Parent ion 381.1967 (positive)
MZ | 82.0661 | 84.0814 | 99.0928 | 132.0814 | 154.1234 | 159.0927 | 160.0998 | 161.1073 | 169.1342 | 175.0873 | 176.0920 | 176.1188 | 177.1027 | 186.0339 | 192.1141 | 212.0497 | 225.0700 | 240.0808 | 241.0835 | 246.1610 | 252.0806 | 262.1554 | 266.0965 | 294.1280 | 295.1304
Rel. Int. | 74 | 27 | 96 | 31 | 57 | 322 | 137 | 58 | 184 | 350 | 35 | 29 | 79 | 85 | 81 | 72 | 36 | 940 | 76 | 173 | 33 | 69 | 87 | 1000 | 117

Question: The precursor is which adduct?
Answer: [M+H]+
Question: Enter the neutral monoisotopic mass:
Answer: 380.1882
Question: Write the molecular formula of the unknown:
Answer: C18H28N4O3S
Question: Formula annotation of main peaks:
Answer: 294.1280 C14H20N3O2S+, 266.0965 C12H16N3O2S+, 246.1610 C14H20N3O+, 169.1342 C9H17N2O+, 161.1073 C10H13N2+, 159.0927 C10H11N2+, 99.0928 C5H11N2+, 82.0661 C5H8N+
Question: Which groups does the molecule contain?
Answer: amide, sulfonamide, pyridine, piperidine
Question: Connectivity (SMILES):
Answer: CCCC(=O)NC1CCCN(c2ccc(S(=O)(=O)NCC3CC3)cn2)C1
Question: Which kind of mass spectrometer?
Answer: Bruker timsTOF Pro 2
Question: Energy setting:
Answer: 40 eV
Question: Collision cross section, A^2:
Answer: 197.5
